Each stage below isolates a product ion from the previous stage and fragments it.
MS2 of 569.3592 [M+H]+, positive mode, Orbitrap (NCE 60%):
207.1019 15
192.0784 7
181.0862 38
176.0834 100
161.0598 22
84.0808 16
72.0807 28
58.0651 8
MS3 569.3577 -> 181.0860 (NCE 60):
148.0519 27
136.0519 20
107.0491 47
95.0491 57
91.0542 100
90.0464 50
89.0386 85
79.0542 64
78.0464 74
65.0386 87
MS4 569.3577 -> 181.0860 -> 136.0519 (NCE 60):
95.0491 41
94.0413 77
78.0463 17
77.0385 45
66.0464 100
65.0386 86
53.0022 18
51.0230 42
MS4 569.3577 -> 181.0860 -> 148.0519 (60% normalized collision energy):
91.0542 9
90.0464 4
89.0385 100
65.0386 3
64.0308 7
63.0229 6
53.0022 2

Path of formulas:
C33H49N2O6+ -(C23H36N2O3)-> C10H13O3+ -(C2H5O)-> C8H8O2+
C33H49N2O6+ -(C23H36N2O3)-> C10H13O3+ -(CH5O)-> C9H8O2+
Identify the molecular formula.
C33H48N2O6
2D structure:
COc1cc(C=CCCCN2CCCN(CCCC=Cc3cc(OC)c(OC)c(OC)c3)CC2)cc(OC)c1OC
